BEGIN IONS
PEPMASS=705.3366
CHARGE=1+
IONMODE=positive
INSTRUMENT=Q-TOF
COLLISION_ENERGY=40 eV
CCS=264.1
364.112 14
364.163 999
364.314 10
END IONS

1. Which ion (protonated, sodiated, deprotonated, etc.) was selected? [2M+Na]+
2. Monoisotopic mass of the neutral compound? 341.1739
3. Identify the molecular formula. C19H23N3O3
4. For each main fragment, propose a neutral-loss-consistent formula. 364.163 C19H23N3NaO3+
